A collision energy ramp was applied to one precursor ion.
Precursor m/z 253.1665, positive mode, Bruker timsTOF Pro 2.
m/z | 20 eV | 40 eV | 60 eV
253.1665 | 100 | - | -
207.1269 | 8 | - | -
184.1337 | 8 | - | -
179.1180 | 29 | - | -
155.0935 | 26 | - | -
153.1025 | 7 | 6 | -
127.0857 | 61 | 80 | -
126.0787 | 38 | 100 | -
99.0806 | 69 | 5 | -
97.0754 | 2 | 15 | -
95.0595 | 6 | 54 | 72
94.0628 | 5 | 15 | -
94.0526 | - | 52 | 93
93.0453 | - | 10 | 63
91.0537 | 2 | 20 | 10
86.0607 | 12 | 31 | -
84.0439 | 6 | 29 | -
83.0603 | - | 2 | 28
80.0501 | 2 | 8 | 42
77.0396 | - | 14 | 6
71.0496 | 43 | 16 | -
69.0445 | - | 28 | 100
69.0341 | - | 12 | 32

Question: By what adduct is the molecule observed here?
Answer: [M+H]+
Question: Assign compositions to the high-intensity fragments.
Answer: 155.0935 C6H11N4O+, 99.0806 C6H11O+, 94.0526 C5H6N2+, 93.0453 C5H5N2+, 86.0607 C4H8NO+, 84.0439 C4H6NO+, 80.0501 C5H6N+, 77.0396 C6H5+
Question: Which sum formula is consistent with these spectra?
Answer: C12H20N4O2
Question: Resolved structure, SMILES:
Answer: CCOC1CC(NC2COCC2n2ccnn2)C1
